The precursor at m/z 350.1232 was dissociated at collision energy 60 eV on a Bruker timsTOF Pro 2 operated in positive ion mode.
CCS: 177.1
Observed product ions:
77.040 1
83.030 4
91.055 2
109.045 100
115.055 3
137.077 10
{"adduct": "[M+H]+", "neutral_mass": "349.1148", "candidate_formulas": "C18H20FNO3S (+3.2 ppm), C10H24FN3O5S2 (+5.1 ppm), C12H20ClF4N3O2 (-6.0 ppm); 76 CHNOPSFCl formulas within 10 ppm", "formula": "C18H20FNO3S", "diagnostic_ions": "109.045 = fluorobenzyl", "groups": "amide, sulfone, benzene ring, aryl fluoride", "smiles": "CC(C)(C(=O)NCCS(=O)(=O)c1ccccc1)c1ccccc1F"}
